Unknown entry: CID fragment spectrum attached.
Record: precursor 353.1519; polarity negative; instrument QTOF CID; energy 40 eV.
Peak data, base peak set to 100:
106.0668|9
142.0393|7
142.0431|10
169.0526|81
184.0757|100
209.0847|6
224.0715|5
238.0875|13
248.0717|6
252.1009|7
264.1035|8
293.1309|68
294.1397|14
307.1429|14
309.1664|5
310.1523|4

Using [M-H]-, the arithmetic 353.1519 + 1.0073 gives 354.1592 Da for M.
Entry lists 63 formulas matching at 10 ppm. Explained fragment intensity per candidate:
C18H27FN2S2 -2.2 ppm, 94%
C20H22N2O4 +3.4 ppm, 96%
C18H19FN6O -3.6 ppm, 97%
C14H23N6O3P +6.4 ppm, 97%
Fragment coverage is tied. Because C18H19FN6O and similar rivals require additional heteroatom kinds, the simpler C20H22N2O4 is chosen (+3.4 ppm; RDBE 11).
Fragment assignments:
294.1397 C18H18N2O2-, loss of C2H3O2
293.1309 C18H17N2O2-, loss of C2H4O2
264.1035 C17H14NO2-, loss of C3H7NO2
248.0717 C16H10NO2-, loss of C4H11NO2
238.0875 C15H12NO2-, loss of C5H9NO2
184.0757 C12H10NO-, loss of C8H11NO3
106.0668 C7H8N-, loss of C13H13NO4
These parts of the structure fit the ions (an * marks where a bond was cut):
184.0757 *c1cncc(-c2ccc(OC)cc2)c1
Conclusion: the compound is COc1ccc(-c2cncc(C(=O)N3CCC(C(=O)O)CC3C)c2)cc1, formula C20H22N2O4.
